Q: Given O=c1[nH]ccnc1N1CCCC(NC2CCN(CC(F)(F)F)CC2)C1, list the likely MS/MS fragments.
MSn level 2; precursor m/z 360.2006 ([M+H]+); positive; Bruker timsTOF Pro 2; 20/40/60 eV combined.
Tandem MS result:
178.099 100 C9H12N3O+
360.202 81 C16H25F3N5O+
150.067 30 C7H8N3O+
124.052 23 C5H6N3O+
166.085 13 C7H11F3N+
137.072 4 C7H9N2O+
136.051 4 C6H6N3O+
97.041 4 C4H5N2O+
138.054 3 C5H7F3N+
161.072 3 C9H9N2O+
149.072 2 C8H9N2O+
112.052 2 C4H6N3O+
